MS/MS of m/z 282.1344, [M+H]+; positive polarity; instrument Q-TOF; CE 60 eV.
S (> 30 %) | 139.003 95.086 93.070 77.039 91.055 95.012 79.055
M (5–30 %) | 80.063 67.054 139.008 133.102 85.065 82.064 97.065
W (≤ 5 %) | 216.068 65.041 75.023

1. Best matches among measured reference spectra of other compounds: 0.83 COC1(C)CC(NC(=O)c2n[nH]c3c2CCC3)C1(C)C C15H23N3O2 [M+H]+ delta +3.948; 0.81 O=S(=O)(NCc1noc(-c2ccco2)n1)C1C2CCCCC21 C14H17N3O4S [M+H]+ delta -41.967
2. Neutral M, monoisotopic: 281.1263
3. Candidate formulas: C15H15N5O (-1.9 ppm), C14H19NO5 (+2.8 ppm), C15H20FNOS (+7.7 ppm); 16 CHNOPSFCl formulas within 10 ppm
4. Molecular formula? C14H19NO5
5. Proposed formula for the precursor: C14H20NO5+
6. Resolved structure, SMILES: COC1(C)CC(NC(=O)c2ccc(C(=O)O)o2)C1(C)C
7. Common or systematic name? 5-[(3-methoxy-2,2,3-trimethylcyclobutyl)carbamoyl]furan-2-carboxylic acid
